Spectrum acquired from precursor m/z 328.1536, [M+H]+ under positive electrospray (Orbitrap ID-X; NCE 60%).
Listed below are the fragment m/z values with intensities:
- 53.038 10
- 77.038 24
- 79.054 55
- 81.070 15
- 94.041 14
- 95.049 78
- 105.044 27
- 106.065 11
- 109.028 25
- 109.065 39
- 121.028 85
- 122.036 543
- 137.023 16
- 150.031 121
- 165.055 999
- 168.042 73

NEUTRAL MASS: 327.1471
FORMULA: C19H21NO4
SMILES: COc1cccc(C(=O)NCC2Cc3ccccc3CO2)c1OC
